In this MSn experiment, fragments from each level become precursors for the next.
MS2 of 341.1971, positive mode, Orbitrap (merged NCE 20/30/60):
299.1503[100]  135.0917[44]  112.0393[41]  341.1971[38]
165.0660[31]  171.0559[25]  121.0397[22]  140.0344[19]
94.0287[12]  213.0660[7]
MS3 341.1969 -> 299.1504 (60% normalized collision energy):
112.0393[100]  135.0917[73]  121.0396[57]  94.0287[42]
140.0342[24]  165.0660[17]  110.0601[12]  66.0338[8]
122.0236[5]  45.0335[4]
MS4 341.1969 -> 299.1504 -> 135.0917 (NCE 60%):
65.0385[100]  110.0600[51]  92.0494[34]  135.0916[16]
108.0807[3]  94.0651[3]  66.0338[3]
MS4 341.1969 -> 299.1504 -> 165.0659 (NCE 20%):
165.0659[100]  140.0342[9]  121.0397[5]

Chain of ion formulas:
C19H25N4O2+ -(C3H6)-> C16H19N4O2+ -(C8H8N2O2)-> C8H11N2+
C19H25N4O2+ -(C3H6)-> C16H19N4O2+ -(C8H10N2)-> C8H9N2O2+
ADDUCT	[M+H]+
FORMULA	C19H24N4O2
SMILES	Cc1ccnc(N2CCN(C(=O)c3cccc(OC(C)C)n3)CC2)c1
